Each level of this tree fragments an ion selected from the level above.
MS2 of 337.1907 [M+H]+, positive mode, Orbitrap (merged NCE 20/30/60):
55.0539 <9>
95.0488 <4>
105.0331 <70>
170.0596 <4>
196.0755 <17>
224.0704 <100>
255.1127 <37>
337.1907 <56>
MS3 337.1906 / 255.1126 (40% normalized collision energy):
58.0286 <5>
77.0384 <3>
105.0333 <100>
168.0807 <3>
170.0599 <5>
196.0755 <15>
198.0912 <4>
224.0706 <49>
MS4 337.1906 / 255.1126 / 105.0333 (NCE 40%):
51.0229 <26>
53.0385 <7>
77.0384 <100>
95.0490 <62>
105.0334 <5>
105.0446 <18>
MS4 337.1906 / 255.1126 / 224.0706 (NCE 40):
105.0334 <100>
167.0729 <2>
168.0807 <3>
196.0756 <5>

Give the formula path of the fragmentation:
C21H25N2O2+, minus C6H10 gives C15H15N2O2+, minus C8H10N2O gives C7H5O+
C21H25N2O2+, minus C6H10 gives C15H15N2O2+, minus CH5N gives C14H10NO2+
formula	C21H24N2O2
name	3-(benzoylamino)-N-cyclohexyl-N-methylbenzamide
smiles	CN(C(=O)c1cccc(NC(=O)c2ccccc2)c1)C1CCCCC1
